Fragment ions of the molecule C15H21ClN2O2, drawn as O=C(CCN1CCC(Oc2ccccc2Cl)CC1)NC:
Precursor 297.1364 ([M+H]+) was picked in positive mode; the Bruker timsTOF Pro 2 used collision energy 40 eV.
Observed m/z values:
# m/z,интенсивность
70.066,6
82.066,6
96.082,33
97.089,37
125.016,9
131.050,4
141.011,12
146.073,8
181.043,11
224.084,100
Ion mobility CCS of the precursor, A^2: 169.1
